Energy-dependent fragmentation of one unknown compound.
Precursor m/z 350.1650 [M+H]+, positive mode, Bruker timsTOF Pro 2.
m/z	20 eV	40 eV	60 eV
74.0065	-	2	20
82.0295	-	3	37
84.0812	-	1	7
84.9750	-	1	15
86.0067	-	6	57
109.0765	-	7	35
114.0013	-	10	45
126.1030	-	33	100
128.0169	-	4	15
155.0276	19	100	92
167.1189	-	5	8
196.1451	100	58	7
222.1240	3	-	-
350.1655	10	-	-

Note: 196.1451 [C10H18N3O+] is the top peak at low CE, replaced by 126.1030 [C6H12N3+] once the energy is high.
- Major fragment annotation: 196.1451 C10H18N3O+; 155.0276 C6H7N2OS+; 128.0169 C5H6NOS+; 126.1030 C6H12N3+; 109.0765 C6H9N2+; 82.0295 C4H4NO+
- Composition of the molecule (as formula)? C16H23N5O2S
- SMILES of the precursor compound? CNc1snc(C)c1C(=O)N1CCCC(c2noc(C(C)C)n2)C1
